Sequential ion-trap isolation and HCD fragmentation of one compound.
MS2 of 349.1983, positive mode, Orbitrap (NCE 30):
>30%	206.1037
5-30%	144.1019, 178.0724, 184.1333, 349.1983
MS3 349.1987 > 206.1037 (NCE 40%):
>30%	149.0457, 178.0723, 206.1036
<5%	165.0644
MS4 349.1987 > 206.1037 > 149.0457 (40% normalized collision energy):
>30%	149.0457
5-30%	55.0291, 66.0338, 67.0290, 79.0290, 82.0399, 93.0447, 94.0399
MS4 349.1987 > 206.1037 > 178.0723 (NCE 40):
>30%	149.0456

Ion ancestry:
C16H25N6O3+ -(C7H13NO2)-> C9H12N5O+ -(C3H7N)-> C6H5N4O+
C16H25N6O3+ -(C7H13NO2)-> C9H12N5O+ -(C2H4)-> C7H8N5O+
Q: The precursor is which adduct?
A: [M+H]+
Q: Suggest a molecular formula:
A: C16H24N6O3
Q: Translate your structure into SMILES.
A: [nH]1c(NCCCN2CCC(C(=O)OC)CC2)nc2c(cnn2C)c1=O
